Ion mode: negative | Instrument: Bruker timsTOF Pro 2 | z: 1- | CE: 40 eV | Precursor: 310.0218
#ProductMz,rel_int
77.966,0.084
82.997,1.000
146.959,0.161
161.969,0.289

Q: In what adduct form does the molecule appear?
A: [M-H]-
Q: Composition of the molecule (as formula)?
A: C13H13NO4S2
Q: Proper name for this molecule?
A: 3-phenyl-2-(thiophene-2-sulfonamido)propanoic acid
Q: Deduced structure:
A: O=C(O)C(Cc1ccccc1)NS(=O)(=O)c1cccs1
